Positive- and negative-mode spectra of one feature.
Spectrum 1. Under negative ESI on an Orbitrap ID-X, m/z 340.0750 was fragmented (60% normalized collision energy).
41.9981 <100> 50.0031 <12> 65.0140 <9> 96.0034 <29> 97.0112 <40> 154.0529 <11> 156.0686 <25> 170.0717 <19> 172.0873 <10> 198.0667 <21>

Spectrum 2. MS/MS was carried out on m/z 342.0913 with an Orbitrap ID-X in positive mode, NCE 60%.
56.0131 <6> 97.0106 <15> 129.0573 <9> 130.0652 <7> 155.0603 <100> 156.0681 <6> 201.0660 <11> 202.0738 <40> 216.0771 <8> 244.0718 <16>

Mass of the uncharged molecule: 341.0823 from 340.0750 as [M-H]-, 341.0840 from 342.0913 as [M+H]+.
- what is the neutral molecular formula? C17H15N3O3S
- Peak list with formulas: from the [M+H]+ precursor, 244.0718 C12H10N3O3+; 202.0738 C11H10N2O2+; 201.0660 C11H9N2O2+; 155.0603 C10H7N2+; 97.0106 C5H5S+
- Translate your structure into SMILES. O=C(Cc1cccs1)NCc1cccc(-n2ccc(C(=O)O)n2)c1
